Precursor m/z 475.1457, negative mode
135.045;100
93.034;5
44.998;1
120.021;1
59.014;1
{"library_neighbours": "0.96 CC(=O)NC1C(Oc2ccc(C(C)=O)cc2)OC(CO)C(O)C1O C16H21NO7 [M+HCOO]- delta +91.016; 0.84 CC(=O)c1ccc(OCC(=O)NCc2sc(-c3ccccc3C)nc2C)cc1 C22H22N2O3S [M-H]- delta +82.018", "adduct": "[M+HCOO]-", "formula": "C19H26O11", "precursor_ion": "C20H27O13-", "class": "Carbohydrates and carbohydrate conjugates", "smiles": "C1OC(OCC2OC(Oc3ccc(C(C)=O)cc3)C(O)C(O)C2O)C(O)C(O)C1O", "name": "Bungeiside C", "main_family": "Asteraceae", "instrument": "Orbitrap ID-X", "collision_energy": "NCE 60%"}
